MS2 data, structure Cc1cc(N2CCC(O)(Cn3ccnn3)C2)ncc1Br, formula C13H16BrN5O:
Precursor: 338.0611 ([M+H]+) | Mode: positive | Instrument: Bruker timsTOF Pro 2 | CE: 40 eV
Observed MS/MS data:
	90.034:0.02 "C6H4N+"
	93.058:0.02 "C6H7N+"
	169.961:0.28 "C6H5BrN+"
	171.093:0.02 "C11H11N2+"
	171.976:0.04 "C6H7BrN+"
	185.979:0.02 "C6H7BrN2+"
	186.987:0.06 "C6H8BrN2+"
	198.987:1.00 "C7H8BrN2+"
	210.987:0.03 "C8H8BrN2+"
	213.003:0.09 "C8H10BrN2+"
	223.995:0.02 "C9H9BrN2+"
	239.019:0.06 "C10H12BrN2+"
	251.018:0.15 "C11H12BrN2+"
	253.035:0.03 "C11H14BrN2+"
Ion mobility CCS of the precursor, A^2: 166.3
